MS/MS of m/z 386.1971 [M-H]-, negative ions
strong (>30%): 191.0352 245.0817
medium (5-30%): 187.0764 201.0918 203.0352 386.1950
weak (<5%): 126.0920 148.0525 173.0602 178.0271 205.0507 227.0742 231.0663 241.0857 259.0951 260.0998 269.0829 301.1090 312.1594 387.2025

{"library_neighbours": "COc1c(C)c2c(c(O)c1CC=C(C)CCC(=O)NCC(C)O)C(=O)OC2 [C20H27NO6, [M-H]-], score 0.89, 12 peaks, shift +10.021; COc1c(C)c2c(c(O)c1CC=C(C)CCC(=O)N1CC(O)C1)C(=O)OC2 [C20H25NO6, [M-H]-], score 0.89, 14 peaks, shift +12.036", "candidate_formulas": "C22H29NO5 (-0.5 ppm), C18H25F4N5 (-0.6 ppm), C15H32ClF2N5S (+2.3 ppm), C11H29N7O8 (-8.7 ppm), C13H34ClN7S2 (+9.8 ppm); 62 CHNOPSFCl formulas within 10 ppm", "formula": "C22H29NO5", "fragments": "245.0817 C14H13O4-; 191.0352 C10H7O4-; 187.0764 C12H11O2-", "smiles": "COc1c(C)c2c(c(O)c1CC=C(C)CCC(=O)N1CCCCC1)C(=O)OC2", "name": "7-hydroxy-5-methoxy-4-methyl-6-[3-methyl-6-oxo-6-(piperidin-1-yl)hex-2-en-1-yl]-1,3-dihydro-2-benzofuran-1-one", "instrument": "Bruker timsTOF Pro 2", "collision_energy": "40 eV", "ccs": "190.0"}
